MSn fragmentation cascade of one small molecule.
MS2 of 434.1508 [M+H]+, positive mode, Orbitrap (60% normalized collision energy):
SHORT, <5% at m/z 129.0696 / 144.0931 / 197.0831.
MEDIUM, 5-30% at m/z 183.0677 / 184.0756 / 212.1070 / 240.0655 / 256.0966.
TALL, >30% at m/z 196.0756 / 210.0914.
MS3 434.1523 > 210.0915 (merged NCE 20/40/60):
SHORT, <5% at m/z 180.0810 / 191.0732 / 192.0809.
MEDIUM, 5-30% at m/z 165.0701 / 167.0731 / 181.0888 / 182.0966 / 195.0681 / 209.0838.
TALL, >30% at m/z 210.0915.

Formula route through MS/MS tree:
C26H25ClNO3+ -(C12H13ClO2)-> C14H12NO+
{"formula": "C26H24ClNO3", "smiles": "CC(Oc1ccc2ncc(C=CC(=O)O)c(C3CC3)c2c1)c1c(Cl)cccc1C1CC1"}
